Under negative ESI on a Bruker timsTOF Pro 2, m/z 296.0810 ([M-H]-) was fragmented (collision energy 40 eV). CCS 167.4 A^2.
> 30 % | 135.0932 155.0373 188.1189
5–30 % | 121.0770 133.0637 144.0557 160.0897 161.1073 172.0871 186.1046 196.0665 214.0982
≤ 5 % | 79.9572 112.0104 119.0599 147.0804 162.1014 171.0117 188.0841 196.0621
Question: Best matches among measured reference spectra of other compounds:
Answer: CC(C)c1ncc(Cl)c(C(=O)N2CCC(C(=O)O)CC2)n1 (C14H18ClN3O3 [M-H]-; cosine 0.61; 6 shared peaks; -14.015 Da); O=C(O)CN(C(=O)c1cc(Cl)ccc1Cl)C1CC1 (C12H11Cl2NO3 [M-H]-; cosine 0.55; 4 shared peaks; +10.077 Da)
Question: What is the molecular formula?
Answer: C13H16ClN3O3
Question: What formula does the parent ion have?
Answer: C13H15ClN3O3-
Question: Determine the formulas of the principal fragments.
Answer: 188.1189 C11H14N3-, 186.1046 C11H12N3-, 155.0373 C7H8ClN2-
Question: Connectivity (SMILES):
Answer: CC(C)c1ncc(Cl)c(C(=O)N2CCCC2C(=O)O)n1
